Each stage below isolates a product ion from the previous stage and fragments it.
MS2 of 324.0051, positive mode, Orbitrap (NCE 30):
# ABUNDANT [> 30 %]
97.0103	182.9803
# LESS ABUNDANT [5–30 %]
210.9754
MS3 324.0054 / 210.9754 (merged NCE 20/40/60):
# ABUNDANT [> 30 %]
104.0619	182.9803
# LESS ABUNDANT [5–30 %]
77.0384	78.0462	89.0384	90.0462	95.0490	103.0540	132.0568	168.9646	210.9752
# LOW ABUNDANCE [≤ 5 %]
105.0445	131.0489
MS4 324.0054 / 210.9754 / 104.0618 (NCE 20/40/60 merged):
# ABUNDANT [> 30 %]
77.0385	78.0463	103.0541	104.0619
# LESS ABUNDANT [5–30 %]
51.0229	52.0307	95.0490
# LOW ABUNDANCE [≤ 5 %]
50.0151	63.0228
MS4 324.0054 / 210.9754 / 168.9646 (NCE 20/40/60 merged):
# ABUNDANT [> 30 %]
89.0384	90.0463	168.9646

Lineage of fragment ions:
C14H15BrNOS+, minus C5H7NS gives C9H8BrO+, minus CBrO gives C8H8+
C14H15BrNOS+, minus C5H7NS gives C9H8BrO+, minus C2H2O gives C7H6Br+
Precursor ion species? [M+H]+
Top-ranked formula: C14H14BrNOS
Annotation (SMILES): c1(CNC(=O)CCc2ccccc2Br)ccsc1
